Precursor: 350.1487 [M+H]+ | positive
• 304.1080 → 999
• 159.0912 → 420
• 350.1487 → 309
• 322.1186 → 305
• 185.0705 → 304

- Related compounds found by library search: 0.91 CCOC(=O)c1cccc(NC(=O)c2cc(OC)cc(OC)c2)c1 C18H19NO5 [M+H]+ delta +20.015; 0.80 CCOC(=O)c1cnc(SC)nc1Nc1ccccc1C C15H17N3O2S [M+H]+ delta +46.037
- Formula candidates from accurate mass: C15H28ClN3S2 (+0.3 ppm), C16H23F3NO2P (-1.2 ppm), C9H21F2N5O7 (+1.5 ppm), C20H19N3O3 (-3.5 ppm); 33 CHNOPSFCl formulas within 5 ppm
- What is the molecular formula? C20H19N3O3
- Annotation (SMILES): CCOC(=O)c1cccc(NC(=O)c2cc(C)nn2-c2ccccc2)c1
- Common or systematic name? ETHYL 3-(3-METHYL-1-PHENYL-1H-PYRAZOLE-5-AMIDO)BENZOATE
- Instrument: Orbitrap ID-X
- Which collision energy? NCE 30%
